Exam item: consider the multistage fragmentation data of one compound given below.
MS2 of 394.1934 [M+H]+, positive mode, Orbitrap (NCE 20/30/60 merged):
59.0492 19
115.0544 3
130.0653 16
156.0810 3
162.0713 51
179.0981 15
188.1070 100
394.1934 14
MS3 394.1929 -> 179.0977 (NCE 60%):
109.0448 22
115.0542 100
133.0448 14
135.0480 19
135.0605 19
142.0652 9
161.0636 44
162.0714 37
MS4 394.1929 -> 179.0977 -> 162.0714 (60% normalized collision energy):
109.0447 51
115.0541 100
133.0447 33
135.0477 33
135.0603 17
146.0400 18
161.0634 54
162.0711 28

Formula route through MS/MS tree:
C23H25FN3O2+ -(C13H13NO2)-> C10H12FN2+ -(H3N)-> C10H9FN+
FORMULA	C23H24FN3O2
SMILES	COCCn1cc(CC(=O)NCCc2c[nH]c3ccc(F)cc23)c2ccccc21
